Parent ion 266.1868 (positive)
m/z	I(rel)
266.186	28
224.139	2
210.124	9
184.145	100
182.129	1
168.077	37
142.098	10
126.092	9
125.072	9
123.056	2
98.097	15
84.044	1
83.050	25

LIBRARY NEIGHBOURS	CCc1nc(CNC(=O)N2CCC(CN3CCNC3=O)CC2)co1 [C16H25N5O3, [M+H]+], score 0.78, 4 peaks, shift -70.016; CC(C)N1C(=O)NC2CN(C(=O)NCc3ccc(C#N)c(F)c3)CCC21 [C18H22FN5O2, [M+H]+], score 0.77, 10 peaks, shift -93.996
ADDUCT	[M+H-H2O]+
CANDIDATE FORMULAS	C14H25N3O3 (+1.8 ppm), C11H26FN3O4 (-2.3 ppm), C14H25F4N (-7.9 ppm); 8 CHNOPSFCl formulas within 10 ppm
FORMULA	C14H25N3O3
FRAGMENTS	210.124 C10H16N3O2+; 184.145 C9H18N3O+; 168.077 C7H10N3O2+; 142.098 C6H12N3O+; 126.092 C7H12NO+; 125.072 C6H9N2O+; 98.097 C6H12N+; 83.050 C5H7O+
SMILES	CC(C)N1C(=O)NC2CN(C(=O)CC(C)(C)O)CCC21
INSTRUMENT	Bruker timsTOF Pro 2
COLLISION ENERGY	20 eV
CCS	158.7
